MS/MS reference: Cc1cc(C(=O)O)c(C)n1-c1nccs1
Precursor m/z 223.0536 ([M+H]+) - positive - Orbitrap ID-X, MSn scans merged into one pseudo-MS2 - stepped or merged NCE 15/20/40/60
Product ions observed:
high: 94.065 [C6H8N+]; 179.064 [C9H11N2S+]. mid: 58.995; 86.006 [C3H4NS+]; 163.033 [C8H7N2S+]; 164.040 [C8H8N2S+]. low: 67.054; 223.054 [C10H11N2O2S+].
